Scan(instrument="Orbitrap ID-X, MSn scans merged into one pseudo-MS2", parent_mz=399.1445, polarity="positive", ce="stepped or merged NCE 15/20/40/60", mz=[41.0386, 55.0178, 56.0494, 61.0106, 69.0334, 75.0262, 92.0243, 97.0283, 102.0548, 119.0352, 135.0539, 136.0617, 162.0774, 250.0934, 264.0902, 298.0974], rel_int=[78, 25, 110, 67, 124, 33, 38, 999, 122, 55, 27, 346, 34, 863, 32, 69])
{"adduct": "[M]+", "formula": "C15H23N6O5S+", "precursor_ion": "C15H23N6O5S+", "class": "5-deoxy-5-thionucleosides", "groups": "carboxylic acid; alcohol; primary amine; imidazole; pyrimidine", "smiles": "C[S+](CCC(N)C(=O)O)CC1OC(n2cnc3c(N)ncnc32)C(O)C1O", "name": "S-adenosyl-L-methionine"}
